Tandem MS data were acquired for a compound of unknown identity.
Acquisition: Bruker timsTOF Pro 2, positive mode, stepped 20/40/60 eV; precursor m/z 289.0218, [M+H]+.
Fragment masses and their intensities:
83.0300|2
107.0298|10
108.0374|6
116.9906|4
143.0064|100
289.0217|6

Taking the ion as [M+H]+, the neutral mass is 289.0218 - 1.0073 = 288.0145 Da.
formula_candidates=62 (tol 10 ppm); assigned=C11H10ClFN2O2S; error=+3.4 ppm; rdbe=7
The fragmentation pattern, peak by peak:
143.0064 C7H5ClF+, loss of C4H6N2O2S
108.0374 C7H5F+, loss of C4H6ClN2O2S
107.0298 C7H4F+, loss of C4H7ClN2O2S
Fragmentation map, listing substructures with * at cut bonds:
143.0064 *Cc1cc(Cl)ccc1F
108.0374 *Cc1cc(*)ccc1F
107.0298 *Cc1cc(*)ccc1F
The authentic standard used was 1-[(5-chloro-2-fluorophenyl)methyl]-2-methanesulfonyl-1H-imidazole, C11H10ClFN2O2S, SMILES c1(F)ccc(Cl)cc1Cn1ccnc1S(C)(=O)=O.
